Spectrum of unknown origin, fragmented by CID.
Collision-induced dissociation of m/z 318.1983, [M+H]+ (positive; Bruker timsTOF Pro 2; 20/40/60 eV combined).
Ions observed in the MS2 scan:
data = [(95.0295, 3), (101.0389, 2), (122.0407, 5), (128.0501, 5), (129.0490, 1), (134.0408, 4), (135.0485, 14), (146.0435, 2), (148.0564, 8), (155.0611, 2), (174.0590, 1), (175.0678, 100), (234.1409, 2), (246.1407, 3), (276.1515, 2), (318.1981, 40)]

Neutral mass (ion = [M+H]+): 318.1983 - 1.0073 = 317.1910 Da.
Mass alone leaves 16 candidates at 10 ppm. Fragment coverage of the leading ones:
C18H24FN3O +2.2 ppm, 98%
C18H27N3S -4.9 ppm, 6%
C21H23N3 +5.8 ppm, 10%
C11H21F2N9 +7.0 ppm, 20%
C13H27N5O2S +7.8 ppm, 25%
With C18H24FN3O, the peak at m/z 95.0295 becomes C6H4F+; with C13H27N5O2S it stays unassigned.
Final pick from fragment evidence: C18H24FN3O, at +2.2 ppm, RDBE 8.
Observed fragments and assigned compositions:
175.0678 C10H8FN2+, loss of C8H17NO
95.0295 C6H4F+, loss of C12H21N3O
Annotation: CC(C)N(Cc1ccn(-c2ccccc2F)n1)C1CCOCC1, C18H24FN3O
